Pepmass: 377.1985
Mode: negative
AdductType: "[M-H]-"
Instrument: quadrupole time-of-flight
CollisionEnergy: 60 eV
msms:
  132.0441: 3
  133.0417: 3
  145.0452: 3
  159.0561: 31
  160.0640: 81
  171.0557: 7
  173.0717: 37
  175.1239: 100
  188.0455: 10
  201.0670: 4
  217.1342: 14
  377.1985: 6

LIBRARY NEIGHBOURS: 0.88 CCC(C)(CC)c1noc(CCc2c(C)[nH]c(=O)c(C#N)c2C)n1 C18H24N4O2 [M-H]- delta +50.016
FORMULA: C22H26N4O2
PRECURSOR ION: C22H25N4O2-
FRAGMENTS: 217.1342 C13H17N2O-, 201.0670 C11H9N2O2-, 175.1239 C11H15N2-, 173.0717 C10H9N2O-, 160.0640 C9H8N2O-, 159.0561 C9H7N2O-, 133.0417 C7H5N2O-, 132.0441 C8H6NO-
SMILES: Cc1[nH]c(=O)c(C#N)c(C)c1CCc1nc(C23CC4CC(CC(C4)C2)C3)no1
